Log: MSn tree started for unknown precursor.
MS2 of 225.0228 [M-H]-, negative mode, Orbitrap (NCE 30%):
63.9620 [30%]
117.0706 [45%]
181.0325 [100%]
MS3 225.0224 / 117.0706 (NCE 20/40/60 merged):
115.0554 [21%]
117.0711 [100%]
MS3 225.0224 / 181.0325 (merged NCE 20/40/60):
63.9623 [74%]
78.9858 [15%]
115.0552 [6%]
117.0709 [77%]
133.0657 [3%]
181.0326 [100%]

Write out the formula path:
C10H9O4S-, minus CO4S gives C9H9-
C10H9O4S-, minus CO2 gives C9H9O2S-
{"formula": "C10H10O4S", "smiles": "c1ccc2c(c1)C(C(=O)O)CCS2(=O)=O"}
